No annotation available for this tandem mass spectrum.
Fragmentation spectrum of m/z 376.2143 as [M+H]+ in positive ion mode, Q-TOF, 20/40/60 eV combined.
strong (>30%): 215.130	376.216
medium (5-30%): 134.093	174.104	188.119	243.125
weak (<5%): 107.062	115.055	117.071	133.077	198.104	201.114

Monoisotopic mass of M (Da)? 375.2059. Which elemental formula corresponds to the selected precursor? C22H26N5O+. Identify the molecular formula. C22H25N5O. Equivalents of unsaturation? 13. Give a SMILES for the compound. c1cccc(C2(NC(=O)Cc3c(C)nn(-c4nc(C)cc(C)n4)c3C)CC2)c1.
